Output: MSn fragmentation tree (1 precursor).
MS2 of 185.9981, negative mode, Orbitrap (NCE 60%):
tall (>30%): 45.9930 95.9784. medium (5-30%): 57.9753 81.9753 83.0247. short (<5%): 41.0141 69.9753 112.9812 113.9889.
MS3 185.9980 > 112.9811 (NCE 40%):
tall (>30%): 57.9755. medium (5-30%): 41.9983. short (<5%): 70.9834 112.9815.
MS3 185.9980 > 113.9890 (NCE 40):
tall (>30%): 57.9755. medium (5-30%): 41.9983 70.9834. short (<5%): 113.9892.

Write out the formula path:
C5H4N3O3S- -(C2H3NO2)-> C3HN2OS-
C5H4N3O3S- -(C2H2NO2)-> C3H2N2OS-
{"adduct": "[M-H]-", "formula": "C5H5N3O3S", "class": "Organonitrogen compounds / N-arylamides", "name": "Nithiamide", "smiles": "CC(=O)Nc1ncc([N+](=O)[O-])s1"}
